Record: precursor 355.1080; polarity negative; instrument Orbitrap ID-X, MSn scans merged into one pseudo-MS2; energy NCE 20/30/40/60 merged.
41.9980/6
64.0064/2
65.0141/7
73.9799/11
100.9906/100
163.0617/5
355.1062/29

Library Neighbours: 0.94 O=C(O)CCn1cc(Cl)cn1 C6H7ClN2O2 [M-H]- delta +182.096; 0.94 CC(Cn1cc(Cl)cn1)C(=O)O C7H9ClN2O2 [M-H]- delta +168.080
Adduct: [M-H]-
Candidate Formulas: C17H17ClN6O (+0.1 ppm), C13H24O9S (+3.3 ppm), C12H17ClF4N6 (+3.8 ppm); 49 CHNOPSFCl formulas within 5 ppm
Formula: C17H17ClN6O
Fragments: 100.9906 C3H2ClN2-, 65.0141 C3HN2-, 41.9980 CNO-
Diagnostic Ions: 41.9980 = cyanate
Smiles: Cc1nn(C)cc1C=NNC(=O)c1ccc(Cn2cc(Cl)cn2)cc1
